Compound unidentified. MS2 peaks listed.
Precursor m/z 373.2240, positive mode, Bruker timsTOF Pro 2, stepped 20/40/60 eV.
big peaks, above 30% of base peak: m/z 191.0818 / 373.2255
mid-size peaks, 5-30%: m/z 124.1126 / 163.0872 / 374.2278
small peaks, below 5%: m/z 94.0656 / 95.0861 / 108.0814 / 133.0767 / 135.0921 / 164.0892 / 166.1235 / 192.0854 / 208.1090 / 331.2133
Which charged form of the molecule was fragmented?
[M+H]+
Give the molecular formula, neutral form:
C20H28N4O3
Best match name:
N-(2-acetyl-octahydro-1H-isoindol-4-yl)-5-(morpholin-4-yl)pyridine-3-carboxamide
Q: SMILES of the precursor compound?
CC(=O)N1CC2CCCC(NC(=O)c3cncc(N4CCOCC4)c3)C2C1
